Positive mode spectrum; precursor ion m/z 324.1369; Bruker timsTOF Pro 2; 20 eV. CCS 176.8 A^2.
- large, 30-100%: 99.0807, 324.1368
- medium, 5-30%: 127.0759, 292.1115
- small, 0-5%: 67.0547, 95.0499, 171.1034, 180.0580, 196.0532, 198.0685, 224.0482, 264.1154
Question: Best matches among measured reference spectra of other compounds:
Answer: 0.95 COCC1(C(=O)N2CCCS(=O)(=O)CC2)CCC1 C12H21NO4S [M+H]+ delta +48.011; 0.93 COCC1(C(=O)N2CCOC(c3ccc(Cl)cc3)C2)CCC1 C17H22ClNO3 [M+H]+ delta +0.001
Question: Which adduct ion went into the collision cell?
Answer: [M+H]+
Question: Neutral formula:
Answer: C17H22ClNO3
Question: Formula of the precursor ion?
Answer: C17H23ClNO3+
Question: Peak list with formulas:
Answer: 292.1115 C16H19ClNO2+, 127.0759 C7H11O2+, 99.0807 C6H11O+
Question: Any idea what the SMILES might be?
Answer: COCC1(C(=O)N2CCOC(c3cccc(Cl)c3)C2)CCC1
